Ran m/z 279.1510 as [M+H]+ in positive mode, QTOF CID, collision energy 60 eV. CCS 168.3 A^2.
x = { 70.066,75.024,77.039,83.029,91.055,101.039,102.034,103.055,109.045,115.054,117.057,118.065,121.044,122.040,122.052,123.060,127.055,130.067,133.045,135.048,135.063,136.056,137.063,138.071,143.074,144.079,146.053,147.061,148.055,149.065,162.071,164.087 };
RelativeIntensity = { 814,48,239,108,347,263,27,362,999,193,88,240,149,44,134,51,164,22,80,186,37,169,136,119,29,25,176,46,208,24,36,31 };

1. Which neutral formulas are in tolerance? C17H23ClO (-0.1 ppm), C16H23O2P (+0.6 ppm), C15H19FN2O2 (+2.4 ppm), C10H20ClFN6 (+5.5 ppm), C18H18N2O (+6.5 ppm); 14 CHNOPSFCl formulas within 10 ppm
2. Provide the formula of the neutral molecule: C15H19FN2O2
3. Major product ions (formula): 109.045 C7H6F+, 103.055 C8H7+, 101.039 C8H5+, 91.055 C7H7+, 70.066 C4H8N+
4. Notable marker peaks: 109.045 = fluorobenzyl, 91.055 = benzyl/tropylium, 77.039 = phenyl
5. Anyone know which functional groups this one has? amide, secondary amine, benzene ring, morpholine, aryl fluoride
6. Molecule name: 2-(cyclopropylamino)-1-[2-(2-fluorophenyl)morpholin-4-yl]ethan-1-one
7. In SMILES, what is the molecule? O=C(CNC1CC1)N1CCOC(c2ccccc2F)C1
